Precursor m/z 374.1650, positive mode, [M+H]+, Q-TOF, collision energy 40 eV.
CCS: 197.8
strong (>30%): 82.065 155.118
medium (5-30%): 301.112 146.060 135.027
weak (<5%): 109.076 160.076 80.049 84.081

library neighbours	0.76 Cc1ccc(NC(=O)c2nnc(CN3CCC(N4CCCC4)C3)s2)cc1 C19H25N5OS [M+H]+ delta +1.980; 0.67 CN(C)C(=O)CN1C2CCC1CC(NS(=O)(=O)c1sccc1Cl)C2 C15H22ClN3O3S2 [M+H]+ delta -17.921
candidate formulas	C18H20F5N3 (0.0 ppm), C18H23N5O2S (+1.3 ppm), C15H27ClF3N3S (+2.9 ppm), C15H19N9O3 (-9.0 ppm); 75 CHNOPSFCl formulas within 10 ppm
formula	C18H23N5O2S
smiles	Cc1ccc(NC(=O)c2nnc(CN3CCCC3C(=O)N(C)C)s2)cc1
name	5-{[2-(dimethylcarbamoyl)pyrrolidin-1-yl]methyl}-N-(4-methylphenyl)-1,3,4-thiadiazole-2-carboxamide
